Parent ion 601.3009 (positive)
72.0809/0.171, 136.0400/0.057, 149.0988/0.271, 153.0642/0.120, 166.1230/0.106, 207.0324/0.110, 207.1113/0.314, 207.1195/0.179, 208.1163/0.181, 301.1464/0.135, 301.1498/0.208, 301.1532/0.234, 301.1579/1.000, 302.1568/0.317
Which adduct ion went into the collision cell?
[2M+H]+
Elemental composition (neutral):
C17H20N2O3
Main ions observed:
301.1532 C17H21N2O3+; 207.1113 C11H15N2O2+; 166.1230 C10H16NO+; 153.0642 C7H9N2O2+; 136.0400 C7H6NO2+; 72.0809 C4H10N+
Write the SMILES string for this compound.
Cc1cc(=O)c(C(=O)NC(C)C(C)Oc2ccccc2)c[nH]1
Annotated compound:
6-methyl-4-oxo-N-(3-phenoxybutan-2-yl)-1,4-dihydropyridine-3-carboxamide
MS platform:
Bruker timsTOF Pro 2
CE:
40 eV
CCS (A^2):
235.1
